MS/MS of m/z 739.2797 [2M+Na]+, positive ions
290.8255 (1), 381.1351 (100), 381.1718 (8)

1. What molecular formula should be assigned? C18H22N4O2S
2. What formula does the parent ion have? C36H44N8NaO4S2+
3. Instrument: Bruker timsTOF Pro 2
4. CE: 20 eV
